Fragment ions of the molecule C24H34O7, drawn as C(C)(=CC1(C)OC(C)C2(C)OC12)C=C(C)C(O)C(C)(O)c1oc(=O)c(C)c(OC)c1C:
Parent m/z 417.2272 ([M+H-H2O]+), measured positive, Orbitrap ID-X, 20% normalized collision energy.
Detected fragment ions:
Less abundant (5-30%): 151.1116 [C10H15O+]; 155.0700 [C8H11O3+]; 202.1352 [C14H18O+]; 221.1538 [C14H21O2+]; 231.0290
Abundant (30-100%): 111.0802 [C7H11O+]; 197.0808 [C10H13O4+]; 203.1431 [C14H19O+]
